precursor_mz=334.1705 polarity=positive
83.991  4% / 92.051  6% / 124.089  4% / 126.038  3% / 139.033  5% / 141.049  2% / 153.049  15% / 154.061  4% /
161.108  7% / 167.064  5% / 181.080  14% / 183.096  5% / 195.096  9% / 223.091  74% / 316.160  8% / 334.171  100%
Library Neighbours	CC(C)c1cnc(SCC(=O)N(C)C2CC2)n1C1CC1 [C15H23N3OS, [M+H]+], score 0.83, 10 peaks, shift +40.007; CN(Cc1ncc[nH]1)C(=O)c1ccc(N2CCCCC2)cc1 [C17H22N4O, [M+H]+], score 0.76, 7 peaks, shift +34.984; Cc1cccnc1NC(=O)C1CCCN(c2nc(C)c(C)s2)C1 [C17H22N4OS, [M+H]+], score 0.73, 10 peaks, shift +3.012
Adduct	[M+H]+
Formula	C16H23N5OS
Smiles	Cc1n[nH]c(C)c1NC(=O)CSc1ncc(C(C)C)n1C1CC1
Instrument	Bruker timsTOF Pro 2
Collision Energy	20/40/60 eV combined
Ccs	184.6
